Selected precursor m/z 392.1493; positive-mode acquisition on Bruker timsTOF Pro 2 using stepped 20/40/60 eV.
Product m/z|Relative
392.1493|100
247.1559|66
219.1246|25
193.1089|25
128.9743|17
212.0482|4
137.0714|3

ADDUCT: [M+H]+
FORMULA: C18H22ClN5O3
FRAGMENTS: 247.1559 C13H19N4O+; 219.1246 C11H15N4O+; 193.1089 C9H13N4O+
RDBE: 10
GROUPS: amide, piperidine, morpholine, furan, pyrimidine, aryl chloride
SMILES: O=C(NC1CCCN(c2cc(N3CCOCC3)ncn2)C1)c1ccoc1Cl
